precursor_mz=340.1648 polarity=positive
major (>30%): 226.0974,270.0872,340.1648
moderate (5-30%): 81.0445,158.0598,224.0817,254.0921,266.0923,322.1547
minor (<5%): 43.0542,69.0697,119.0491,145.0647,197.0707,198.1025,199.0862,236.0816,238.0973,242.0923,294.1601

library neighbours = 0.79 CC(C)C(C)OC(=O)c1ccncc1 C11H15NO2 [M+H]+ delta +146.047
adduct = [M+H]+
candidate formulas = C11H22F5N3O3 (-1.8 ppm), C19H21N3O3 (-2.3 ppm), C12H21N9OS (-4.3 ppm), C12H26N3O6P (+4.7 ppm); 24 CHNOPSFCl formulas within 5 ppm
formula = C19H21N3O3
smiles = c1cc(OCCC(C)C)ccc1-c1cc(C)n2nc(C(=O)O)cc2n1
instrument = Orbitrap ID-X
collision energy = NCE 45
